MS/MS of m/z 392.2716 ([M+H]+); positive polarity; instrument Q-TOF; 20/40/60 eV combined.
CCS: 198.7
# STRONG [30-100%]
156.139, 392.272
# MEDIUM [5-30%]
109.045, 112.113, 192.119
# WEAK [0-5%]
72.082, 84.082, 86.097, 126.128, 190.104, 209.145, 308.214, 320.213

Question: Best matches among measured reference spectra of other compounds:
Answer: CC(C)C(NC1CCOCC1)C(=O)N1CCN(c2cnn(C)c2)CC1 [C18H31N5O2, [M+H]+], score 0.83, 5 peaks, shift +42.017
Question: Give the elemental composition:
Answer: C22H34FN3O2
Question: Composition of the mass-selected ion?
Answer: C22H35FN3O2+
Question: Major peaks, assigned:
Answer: 209.145 C12H18FN2+; 192.119 C12H15FN+; 156.139 C9H18NO+; 112.113 C7H14N+; 109.045 C7H6F+
Question: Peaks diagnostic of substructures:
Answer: 109.045 = fluorobenzyl
Question: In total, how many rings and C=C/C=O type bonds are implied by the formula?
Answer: 7
Question: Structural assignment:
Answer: CC(C)C(NC1CCOCC1)C(=O)NC1CCN(Cc2ccc(F)cc2)CC1
